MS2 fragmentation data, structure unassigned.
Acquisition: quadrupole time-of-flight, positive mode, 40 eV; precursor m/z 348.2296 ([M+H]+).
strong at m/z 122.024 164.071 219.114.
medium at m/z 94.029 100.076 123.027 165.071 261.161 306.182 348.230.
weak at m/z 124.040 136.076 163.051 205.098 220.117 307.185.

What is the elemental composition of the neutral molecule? C19H29N3O3. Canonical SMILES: CC(C)Oc1cncc(C(=O)N2CCCC(CN3CCOCC3)C2)c1. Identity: 4-{[(3R)-1-[5-(propan-2-yloxy)pyridine-3-carbonyl]piperidin-3-yl]methyl}morpholine.
